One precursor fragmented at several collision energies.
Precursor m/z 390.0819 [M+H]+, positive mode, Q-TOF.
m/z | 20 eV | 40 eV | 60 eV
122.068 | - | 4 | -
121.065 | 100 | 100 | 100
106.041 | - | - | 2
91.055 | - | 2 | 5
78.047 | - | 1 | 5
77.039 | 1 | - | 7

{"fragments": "121.065 C8H9O+", "formula": "C18H20BrN3O2", "name": "N-(5-bromopyridin-2-yl)-2-{cyclopropyl[(4-methoxyphenyl)methyl]amino}acetamide", "smiles": "COc1ccc(CN(CC(=O)Nc2ccc(Br)cn2)C2CC2)cc1"}
